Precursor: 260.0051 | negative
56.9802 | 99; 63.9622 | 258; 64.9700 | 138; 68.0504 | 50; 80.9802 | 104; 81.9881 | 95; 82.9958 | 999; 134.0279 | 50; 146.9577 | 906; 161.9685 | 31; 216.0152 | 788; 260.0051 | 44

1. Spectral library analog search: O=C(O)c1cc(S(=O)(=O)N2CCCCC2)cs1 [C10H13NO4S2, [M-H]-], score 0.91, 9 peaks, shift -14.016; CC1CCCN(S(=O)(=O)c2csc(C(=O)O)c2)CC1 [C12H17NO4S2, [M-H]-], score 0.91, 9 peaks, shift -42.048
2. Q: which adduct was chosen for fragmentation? [M-H]-
3. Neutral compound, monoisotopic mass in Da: 261.0129
4. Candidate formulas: C11H10Cl2FNO (+0.1 ppm), C5H7F3N3O4P (-1.0 ppm), C10H4FN5OS (+1.2 ppm), C9H11NO4S2 (-2.2 ppm); 16 CHNOPSFCl formulas within 5 ppm
5. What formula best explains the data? C9H11NO4S2
6. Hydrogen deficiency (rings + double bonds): 5
7. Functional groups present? carboxylic acid, sulfonamide, pyrrolidine, thiophene
8. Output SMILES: O=C(O)c1cc(S(=O)(=O)N2CCCC2)cs1
9. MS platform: Orbitrap ID-X, MSn scans merged into one pseudo-MS2
10. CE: NCE 15/20/40/60 merged
